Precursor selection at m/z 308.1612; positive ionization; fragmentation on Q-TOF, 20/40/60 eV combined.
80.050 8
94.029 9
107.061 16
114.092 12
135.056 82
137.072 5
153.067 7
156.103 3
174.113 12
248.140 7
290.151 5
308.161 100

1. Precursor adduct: [M+H]+
2. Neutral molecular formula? C15H21N3O4
3. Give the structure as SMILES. Cc1ncc(C(=O)N(CCC(=O)O)CC2CCCO2)c(C)n1
